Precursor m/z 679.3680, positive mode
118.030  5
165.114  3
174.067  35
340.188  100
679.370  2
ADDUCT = [2M+H]+
NEUTRAL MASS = 339.1808
FORMULA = C17H21N7O
PRECURSOR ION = C34H43N14O2+
NAME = 1-ethyl-5-[4-(4-methyl-4H-1,2,4-triazol-3-yl)piperidine-1-carbonyl]-1H-1,2,3-benzotriazole
SMILES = CCn1nnc2cc(C(=O)N3CCC(c4nncn4C)CC3)ccc21
INSTRUMENT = Bruker timsTOF Pro 2
COLLISION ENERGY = 20/40/60 eV combined
CCS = 257.3
